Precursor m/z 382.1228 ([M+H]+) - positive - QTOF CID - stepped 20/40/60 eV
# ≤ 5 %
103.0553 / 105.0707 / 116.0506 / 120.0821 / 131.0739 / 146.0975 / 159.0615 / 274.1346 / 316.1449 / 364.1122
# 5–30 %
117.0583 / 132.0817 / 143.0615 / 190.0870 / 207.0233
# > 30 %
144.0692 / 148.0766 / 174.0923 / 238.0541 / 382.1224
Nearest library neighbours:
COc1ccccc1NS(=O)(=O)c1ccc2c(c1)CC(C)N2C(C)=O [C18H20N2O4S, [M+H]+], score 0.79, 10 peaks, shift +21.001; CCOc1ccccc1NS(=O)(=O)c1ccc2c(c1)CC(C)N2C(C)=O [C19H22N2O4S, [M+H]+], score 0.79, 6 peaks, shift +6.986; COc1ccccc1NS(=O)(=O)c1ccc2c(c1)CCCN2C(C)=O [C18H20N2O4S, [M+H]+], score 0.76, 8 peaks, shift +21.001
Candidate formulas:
C12H18ClF6N5 (+0.1 ppm), C20H17ClFN5 (-0.3 ppm), C12H27Cl2FN3O3P (+1.1 ppm), C20H19N3O3S (+2.1 ppm), C12H18ClF2N7O3 (+7.2 ppm); 127 CHNOPSFCl formulas within 10 ppm
Which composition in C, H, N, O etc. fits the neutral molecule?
C20H19N3O3S
Major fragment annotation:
238.0541 C11H12NO3S+, 174.0923 C11H12NO+, 144.0692 C9H8N2+
Substructure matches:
amide, aniline nitrogen, sulfonamide, benzene ring, pyridine
Putative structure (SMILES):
CC(=O)N1c2ccc(S(=O)(=O)Nc3cccc4cccnc34)cc2CC1C
